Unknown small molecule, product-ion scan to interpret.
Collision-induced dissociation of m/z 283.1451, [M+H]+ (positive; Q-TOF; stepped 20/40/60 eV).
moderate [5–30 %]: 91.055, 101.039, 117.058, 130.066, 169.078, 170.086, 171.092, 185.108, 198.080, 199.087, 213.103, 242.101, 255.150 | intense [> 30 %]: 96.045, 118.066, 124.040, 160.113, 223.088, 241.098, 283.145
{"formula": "C17H18N2O2", "name": "N-(3-ethynylphenyl)-2-(5-methyl-1,2-oxazol-3-yl)-N-(propan-2-yl)acetamide", "smiles": "C#Cc1cccc(N(C(=O)Cc2cc(C)on2)C(C)C)c1"}
